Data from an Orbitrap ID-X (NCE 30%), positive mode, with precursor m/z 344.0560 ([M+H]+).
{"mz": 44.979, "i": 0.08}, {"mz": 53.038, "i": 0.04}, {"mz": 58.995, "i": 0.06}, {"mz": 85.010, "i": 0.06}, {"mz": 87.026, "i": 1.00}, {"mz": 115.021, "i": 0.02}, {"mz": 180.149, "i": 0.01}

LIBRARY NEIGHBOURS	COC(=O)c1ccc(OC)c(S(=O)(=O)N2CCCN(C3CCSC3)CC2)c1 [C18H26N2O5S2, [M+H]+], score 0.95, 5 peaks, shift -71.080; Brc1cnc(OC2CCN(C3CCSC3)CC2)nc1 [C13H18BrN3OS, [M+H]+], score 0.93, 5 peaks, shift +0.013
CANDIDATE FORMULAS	C15H12F3NO3S (-0.8 ppm), C9H12ClF2N5O5 (-2.3 ppm), C9H18Cl2F3N3OS (-3.6 ppm), C10H15F2N3O4S2 (+4.4 ppm), C11H14N5O4PS (-4.9 ppm); 54 CHNOPSFCl formulas within 5 ppm
FORMULA	C15H12F3NO3S
SMILES	CSC1(C(=O)Nc2ccc3oc(C(F)(F)F)cc(=O)c3c2)CC1
